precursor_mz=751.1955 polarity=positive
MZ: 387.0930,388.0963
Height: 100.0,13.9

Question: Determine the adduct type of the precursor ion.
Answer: [2M+Na]+
Question: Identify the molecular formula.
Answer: C16H20N4O2S2
Question: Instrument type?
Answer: Bruker timsTOF Pro 2
Question: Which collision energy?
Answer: 40 eV
Question: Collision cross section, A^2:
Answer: 273.3
